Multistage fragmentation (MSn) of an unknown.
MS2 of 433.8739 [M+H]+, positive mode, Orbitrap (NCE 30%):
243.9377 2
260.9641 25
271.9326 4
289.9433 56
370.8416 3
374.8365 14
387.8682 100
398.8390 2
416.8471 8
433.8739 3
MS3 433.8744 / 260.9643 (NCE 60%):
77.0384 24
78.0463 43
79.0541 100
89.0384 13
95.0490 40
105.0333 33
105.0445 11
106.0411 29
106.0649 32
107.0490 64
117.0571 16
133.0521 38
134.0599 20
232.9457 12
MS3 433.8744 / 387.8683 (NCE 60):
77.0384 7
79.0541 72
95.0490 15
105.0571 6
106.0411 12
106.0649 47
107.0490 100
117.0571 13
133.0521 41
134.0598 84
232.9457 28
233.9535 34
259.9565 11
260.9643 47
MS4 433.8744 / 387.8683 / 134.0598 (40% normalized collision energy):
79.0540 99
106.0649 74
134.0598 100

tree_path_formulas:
C9H10I2NO3+, minus CH2IO2 gives C8H8INO+
C9H10I2NO3+, minus CH2O2 gives C8H8I2NO+, minus I2 gives C8H8NO+
FORMULA: C9H9I2NO3
CLASS: Organic acids and derivatives > Carboxylic acids and derivatives
SMILES: c1(I)cc(CC(N)C(=O)O)cc(I)c1O
NAME: 3,5-Diiodo-L-tyrosine
